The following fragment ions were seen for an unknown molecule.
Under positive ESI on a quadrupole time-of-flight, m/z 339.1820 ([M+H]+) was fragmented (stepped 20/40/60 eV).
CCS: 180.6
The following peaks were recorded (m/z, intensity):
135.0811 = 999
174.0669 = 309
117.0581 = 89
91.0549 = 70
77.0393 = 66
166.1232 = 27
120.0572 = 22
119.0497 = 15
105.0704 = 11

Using [M+H]+, the arithmetic 339.1820 - 1.0073 gives 338.1747 Da for M.
Tolerance 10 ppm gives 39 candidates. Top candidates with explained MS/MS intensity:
C12H22N10S -0.7 ppm, 100%
C19H22N4O2 +1.3 ppm, 100%
C16H23FN4O3 -2.1 ppm, 100%
C9H20F2N10O2 +2.5 ppm, 100%
C14H23ClN8 +3.9 ppm, 100%
Equal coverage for C19H22N4O2 and C12H22N10S in the MS/MS; the formula we report is C19H22N4O2 (+1.3 ppm, RDBE 11).
Interpretation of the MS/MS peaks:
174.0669 C9H8N3O+, loss of C10H15NO
135.0811 C9H11O+, loss of C10H12N4O
91.0549 C7H7+, loss of C12H16N4O2; benzyl/tropylium
77.0393 C6H5+, loss of C13H18N4O2; phenyl
Candidate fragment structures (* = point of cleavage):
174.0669 *Cc1c(O)nnn1-c1ccccc1
135.0811 *Cc1ccc(OC)c(C)c1
91.0549 *c1ccc(*)c(C)c1
77.0393 *c1ccccc1
Identification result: 5-({[(4-methoxy-3-methylphenyl)methyl](methyl)amino}methyl)-1-phenyl-1H-1,2,3-triazol-4-ol (C19H22N4O2) with SMILES COc1ccc(CN(C)Cc2c(O)nnn2-c2ccccc2)cc1C.
